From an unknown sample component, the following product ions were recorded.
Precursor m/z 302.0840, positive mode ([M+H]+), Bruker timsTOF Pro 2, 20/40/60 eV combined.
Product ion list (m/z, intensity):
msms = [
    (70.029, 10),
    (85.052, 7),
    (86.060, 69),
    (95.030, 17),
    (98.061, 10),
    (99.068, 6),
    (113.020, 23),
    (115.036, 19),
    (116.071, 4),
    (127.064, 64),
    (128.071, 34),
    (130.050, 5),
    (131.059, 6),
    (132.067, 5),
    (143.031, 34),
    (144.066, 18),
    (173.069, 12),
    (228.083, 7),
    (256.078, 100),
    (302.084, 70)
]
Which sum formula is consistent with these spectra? C13H13F2NO5
Give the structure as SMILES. O=C(O)C1CN(C(=O)COc2ccc(F)cc2F)CCO1
